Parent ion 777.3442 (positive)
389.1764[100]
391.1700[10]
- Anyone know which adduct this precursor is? [2M+H]+
- Neutral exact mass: 388.1681
- Determine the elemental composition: C18H24N6O2S
- Instrument: Bruker timsTOF Pro 2
- CE: 40 eV
- CCS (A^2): 286.0
